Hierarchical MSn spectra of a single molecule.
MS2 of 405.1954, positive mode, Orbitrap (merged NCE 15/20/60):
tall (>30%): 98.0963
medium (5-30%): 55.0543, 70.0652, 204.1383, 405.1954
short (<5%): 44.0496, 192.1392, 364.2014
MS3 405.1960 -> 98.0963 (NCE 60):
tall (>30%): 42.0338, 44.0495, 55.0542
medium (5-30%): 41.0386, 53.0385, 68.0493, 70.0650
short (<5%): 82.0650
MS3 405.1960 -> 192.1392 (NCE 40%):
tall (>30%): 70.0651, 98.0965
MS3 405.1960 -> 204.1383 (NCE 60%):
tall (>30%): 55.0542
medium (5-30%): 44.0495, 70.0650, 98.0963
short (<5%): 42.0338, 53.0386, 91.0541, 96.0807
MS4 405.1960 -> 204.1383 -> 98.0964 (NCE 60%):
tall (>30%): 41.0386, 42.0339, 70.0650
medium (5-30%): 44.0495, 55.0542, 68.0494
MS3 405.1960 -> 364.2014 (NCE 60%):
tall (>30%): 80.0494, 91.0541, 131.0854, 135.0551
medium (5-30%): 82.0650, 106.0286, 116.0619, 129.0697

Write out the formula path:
C20H29N4O3S+ -(C14H17N3O3S)-> C6H12N+
C20H29N4O3S+ -(C8H11N3O2S)-> C12H18NO+
C20H29N4O3S+ -(C7H11N3O2S)-> C13H18NO+ -(C7H6O)-> C6H12N+
1. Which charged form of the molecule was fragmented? [M+H]+
2. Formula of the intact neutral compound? C20H28N4O3S
3. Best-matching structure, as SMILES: CN1CCC(Oc2ccc(CNS(=O)(=O)c3cn4c(n3)CCCC4)cc2)CC1
